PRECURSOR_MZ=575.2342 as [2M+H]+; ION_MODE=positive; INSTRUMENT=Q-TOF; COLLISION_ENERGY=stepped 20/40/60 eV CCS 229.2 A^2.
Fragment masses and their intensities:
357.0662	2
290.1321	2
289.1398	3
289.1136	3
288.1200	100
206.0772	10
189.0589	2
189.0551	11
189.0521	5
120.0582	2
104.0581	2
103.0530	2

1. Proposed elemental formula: C14H16F3NO2
2. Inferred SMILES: O=C(NCCc1ccc(OC(F)(F)F)cc1)C1CCC1
3. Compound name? N-{2-[4-(trifluoromethoxy)phenyl]ethyl}cyclobutanecarboxamide
